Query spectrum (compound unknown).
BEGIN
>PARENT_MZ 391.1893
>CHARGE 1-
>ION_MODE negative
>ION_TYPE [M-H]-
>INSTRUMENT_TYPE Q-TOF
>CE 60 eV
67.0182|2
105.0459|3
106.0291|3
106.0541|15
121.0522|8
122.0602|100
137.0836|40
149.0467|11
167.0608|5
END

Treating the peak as [M-H]- leaves a neutral of 391.1893 + 1.0073 = 392.1966 Da.
Of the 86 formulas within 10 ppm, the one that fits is C21H24N6O2 (+1.3 ppm, RDBE 13).
Explained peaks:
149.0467 C6H5N4O-, loss of C15H18N2O
137.0836 C6H9N4-, loss of C15H14N2O2
122.0602 C7H8NO-, loss of C14H15N5O
121.0522 C5H5N4-, loss of C16H18N2O2
106.0541 C6H6N2-, loss of C15H17N4O2
Our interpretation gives (2S,3S)-2-(1-benzyl-1H-pyrazol-4-yl)-N-[2-(dimethylamino)pyrimidin-5-yl]oxolane-3-carboxamide (C21H24N6O2): CN(C)c1ncc(NC(=O)C2CCOC2c2cnn(Cc3ccccc3)c2)cn1
